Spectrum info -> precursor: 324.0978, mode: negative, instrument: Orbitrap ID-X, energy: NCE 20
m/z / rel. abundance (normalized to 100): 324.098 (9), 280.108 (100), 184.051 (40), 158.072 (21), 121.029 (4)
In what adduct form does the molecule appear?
[M-H]-
Possible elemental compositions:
C12H24ClN3OS2 (+0.4 ppm), C10H12FN9O3 (+1.1 ppm), C17H15N3O4 (-3.6 ppm); 27 CHNOPSFCl formulas within 5 ppm
What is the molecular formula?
C17H15N3O4
Annotate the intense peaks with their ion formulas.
280.108 C16H14N3O2-, 184.051 C10H6N3O-, 158.072 C9H8N3-, 121.029 C7H5O2-
Elucidated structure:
C(C(=O)Nc1cccc(-n2ccc(C(=O)O)n2)c1)c1ccc(C)o1
